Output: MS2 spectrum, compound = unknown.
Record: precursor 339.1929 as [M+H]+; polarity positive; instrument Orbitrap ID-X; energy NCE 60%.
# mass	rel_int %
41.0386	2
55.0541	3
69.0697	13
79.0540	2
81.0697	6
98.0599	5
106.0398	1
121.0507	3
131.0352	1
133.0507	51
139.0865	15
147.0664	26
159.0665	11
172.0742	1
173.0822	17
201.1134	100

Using [M+H]+, the arithmetic 339.1929 - 1.0073 gives 338.1856 Da for M.
Even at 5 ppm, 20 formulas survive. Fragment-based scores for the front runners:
C18H22N6O +0.3 ppm, 100%
C10H26N8O3S +2.3 ppm, 57%
C15H23FN6O2 -3.0 ppm, 100%
C16H27N4O2P -4.6 ppm, 100%
Parsimony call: C18H22N6O (+0.3 ppm, RDBE 11) beats C15H23FN6O2, which covers the fragments equally but needs more heteroatom kinds.
Fragment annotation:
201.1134 C11H13N4+, loss of C7H10N2O
173.0822 C9H9N4+, loss of C9H14N2O
147.0664 C7H7N4+, loss of C11H16N2O
139.0865 C7H11N2O+, loss of C11H12N4
133.0507 C6H5N4+, loss of C12H18N2O
Structural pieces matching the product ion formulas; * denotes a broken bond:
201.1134 *CC1CCN(c2nccc(C#N)n2)CC1
173.0822 *CCN(CC*)c1nccc(C#N)n1
139.0865 *Oc1nc(C)nc(C)c1C
So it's Cc1nc(C)c(C)c(OCC2CCN(c3nccc(C#N)n3)CC2)n1, which fits C18H22N6O.
